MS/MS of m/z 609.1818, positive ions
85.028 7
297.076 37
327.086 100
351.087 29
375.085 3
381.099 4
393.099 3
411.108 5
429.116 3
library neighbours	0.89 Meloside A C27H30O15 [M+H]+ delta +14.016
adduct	[M+H]+
neutral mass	608.1741
formula	C28H32O15
precursor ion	C28H33O15+
fragments	411.108 C22H19O8+, 393.099 C22H17O7+, 381.099 C21H17O7+, 351.087 C20H15O6+, 327.086 C18H15O6+, 297.076 C17H13O5+, 85.028 C4H5O2+
class	Flavonoids / Flavonoid glycosides
np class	Shikimates and Phenylpropanoids; Flavonoids; Flavones
smiles	COc1cc2oc(-c3ccc(O)cc3)cc(=O)c2c(O)c1C1OC(CO)C(O)C(O)C1OC1OC(CO)C(O)C(O)C1O
name	Spinosin
reported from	Ziziphus jujuba, Ziziphus spina-christi
instrument	Orbitrap ID-X
collision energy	30% (normalized)
